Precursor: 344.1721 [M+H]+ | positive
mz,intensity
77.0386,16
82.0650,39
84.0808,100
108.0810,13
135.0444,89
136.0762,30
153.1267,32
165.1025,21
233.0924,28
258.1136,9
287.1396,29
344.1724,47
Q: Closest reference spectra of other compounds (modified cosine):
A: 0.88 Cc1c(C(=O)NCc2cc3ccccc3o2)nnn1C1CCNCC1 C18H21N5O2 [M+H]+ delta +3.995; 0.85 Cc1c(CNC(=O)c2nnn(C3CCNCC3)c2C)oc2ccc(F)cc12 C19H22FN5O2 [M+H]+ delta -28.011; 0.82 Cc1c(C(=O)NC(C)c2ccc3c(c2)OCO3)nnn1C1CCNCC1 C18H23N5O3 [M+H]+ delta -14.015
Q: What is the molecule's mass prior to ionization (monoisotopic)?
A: 343.1644
Q: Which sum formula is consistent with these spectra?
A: C17H21N5O3
Q: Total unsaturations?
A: 10
Q: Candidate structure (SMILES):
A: c1ccc2c(c1CNC(=O)c1nnn(C3CCNCC3)c1C)OCO2
Q: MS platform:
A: Bruker timsTOF Pro 2
Q: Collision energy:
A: 20/40/60 eV combined
Q: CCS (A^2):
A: 196.2
